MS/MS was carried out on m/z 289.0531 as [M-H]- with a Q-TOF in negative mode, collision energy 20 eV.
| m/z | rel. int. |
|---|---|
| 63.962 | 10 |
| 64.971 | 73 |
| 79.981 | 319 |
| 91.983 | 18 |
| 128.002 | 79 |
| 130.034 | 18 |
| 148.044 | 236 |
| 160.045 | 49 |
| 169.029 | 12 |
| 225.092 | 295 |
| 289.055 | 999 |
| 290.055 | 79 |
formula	C10H15ClN4O2S
smiles	S(N)(=O)(=O)CC1CN(c2ncncc2Cl)CC1C
